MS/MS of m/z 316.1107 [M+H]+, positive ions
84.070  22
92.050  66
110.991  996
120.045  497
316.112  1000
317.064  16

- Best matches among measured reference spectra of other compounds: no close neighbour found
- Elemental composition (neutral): C16H17N3O2S
- SMILES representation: Cc1ccc(C(=O)N2CCN(C(=O)c3ccsc3)CC2)cn1
- Instrument: Bruker timsTOF Pro 2
- Collision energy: 20 eV
- Collision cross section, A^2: 175.9
